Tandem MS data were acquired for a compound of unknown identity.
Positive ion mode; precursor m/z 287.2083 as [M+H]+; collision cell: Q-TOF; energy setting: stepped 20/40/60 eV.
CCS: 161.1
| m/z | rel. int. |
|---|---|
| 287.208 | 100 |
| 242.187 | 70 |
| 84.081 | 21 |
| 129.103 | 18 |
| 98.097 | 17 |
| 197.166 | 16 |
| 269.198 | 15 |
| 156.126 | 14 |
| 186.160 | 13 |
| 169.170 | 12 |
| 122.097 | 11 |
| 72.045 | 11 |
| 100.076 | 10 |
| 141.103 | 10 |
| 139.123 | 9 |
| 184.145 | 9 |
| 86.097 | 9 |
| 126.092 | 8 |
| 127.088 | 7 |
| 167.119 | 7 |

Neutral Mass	286.2005
Fragments	269.198 C13H25N4O2+; 242.187 C12H24N3O2+; 197.166 C11H21N2O+; 186.160 C9H20N3O+; 156.126 C8H16N2O+; 129.103 C6H13N2O+; 98.097 C6H12N+; 84.081 C5H10N+
Formula	C13H26N4O3
Smiles	CCC(C(N)=O)N1CCN(C(CC)C(N)=O)CC(O)C1
Name	2-[4-(1-carbamoylpropyl)-6-hydroxy-1,4-diazepan-1-yl]butanamide
